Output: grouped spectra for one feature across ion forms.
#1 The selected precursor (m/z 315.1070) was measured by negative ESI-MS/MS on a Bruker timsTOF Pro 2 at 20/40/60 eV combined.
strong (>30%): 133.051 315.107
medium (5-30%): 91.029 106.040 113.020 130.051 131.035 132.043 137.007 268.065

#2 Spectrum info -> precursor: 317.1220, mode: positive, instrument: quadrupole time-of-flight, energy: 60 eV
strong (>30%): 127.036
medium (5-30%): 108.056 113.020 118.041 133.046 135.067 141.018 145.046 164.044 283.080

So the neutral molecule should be 316.1143 from 315.1070 as [M-H]-, 316.1147 from 317.1220 as [M+H]+.
What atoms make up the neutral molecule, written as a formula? C16H14F2N4O. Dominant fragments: from the [M-H]- precursor, 268.065 C15H8F2N3-; 133.051 C6H5N4-; 131.035 C6H3N4-; 113.020 C6H3F2-. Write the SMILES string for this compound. Fc1ccc(C2OCCC2Nc2ncnc3[nH]ccc23)cc1F.
